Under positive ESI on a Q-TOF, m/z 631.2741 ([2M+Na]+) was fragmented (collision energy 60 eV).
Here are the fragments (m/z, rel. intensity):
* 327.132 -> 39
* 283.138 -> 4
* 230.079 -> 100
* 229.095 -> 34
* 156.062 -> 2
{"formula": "C16H20N2O4", "smiles": "O=C(CCCNC(=O)c1ccccc1)NC(C(=O)O)C1CC1"}
